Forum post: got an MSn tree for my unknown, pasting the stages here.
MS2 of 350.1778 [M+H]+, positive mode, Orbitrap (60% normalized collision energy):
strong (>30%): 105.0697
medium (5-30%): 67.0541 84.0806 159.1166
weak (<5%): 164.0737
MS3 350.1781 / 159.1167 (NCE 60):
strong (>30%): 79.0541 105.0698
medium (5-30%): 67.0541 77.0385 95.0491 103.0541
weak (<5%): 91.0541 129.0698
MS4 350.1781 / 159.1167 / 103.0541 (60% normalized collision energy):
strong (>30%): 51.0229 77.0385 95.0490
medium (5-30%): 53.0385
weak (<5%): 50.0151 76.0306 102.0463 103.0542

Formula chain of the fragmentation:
C19H28NO3S+, minus C7H13NO3S gives C12H15+, minus C4H8 gives C8H7+
Formula: C19H27NO3S
Smiles: Cc1cccc(C2(C(=O)N3CCCC(S(C)(=O)=O)C3)CCCC2)c1
